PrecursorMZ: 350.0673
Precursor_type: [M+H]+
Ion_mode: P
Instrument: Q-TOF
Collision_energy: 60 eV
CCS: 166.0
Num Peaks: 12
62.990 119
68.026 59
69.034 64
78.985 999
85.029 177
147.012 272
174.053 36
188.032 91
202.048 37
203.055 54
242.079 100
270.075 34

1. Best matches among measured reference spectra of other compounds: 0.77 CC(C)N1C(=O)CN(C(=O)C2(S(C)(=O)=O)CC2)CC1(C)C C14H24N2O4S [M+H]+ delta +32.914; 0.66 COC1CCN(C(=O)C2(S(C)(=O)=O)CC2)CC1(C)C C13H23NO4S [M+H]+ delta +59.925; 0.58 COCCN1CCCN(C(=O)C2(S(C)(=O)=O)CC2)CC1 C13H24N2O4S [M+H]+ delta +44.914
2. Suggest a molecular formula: C14H14F3NO4S
3. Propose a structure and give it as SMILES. CS(=O)(=O)C1(C(=O)N2CCOc3ccc(C(F)(F)F)cc32)CC1
